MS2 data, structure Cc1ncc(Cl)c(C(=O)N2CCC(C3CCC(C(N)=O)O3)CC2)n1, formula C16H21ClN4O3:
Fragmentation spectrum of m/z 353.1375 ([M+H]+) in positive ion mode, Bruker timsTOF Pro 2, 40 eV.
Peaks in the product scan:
high (above 30% of base peak): 91.0547 [C7H7+]; 93.0704 [C7H9+]; 119.0860 [C9H11+]; 127.0063 [C5H4ClN2+]; 155.0010 [C6H4ClN2O+]; 184.0276 [C7H7ClN3O+]
mid (5-30%): 77.0392 [C6H5+]; 79.0550 [C6H7+]; 129.0215 [C5H6ClN2+]; 147.0809 [C10H11O+]; 172.0278 [C6H7ClN3O+]; 308.1166 [C15H19ClN3O2+]
Collision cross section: 173.9
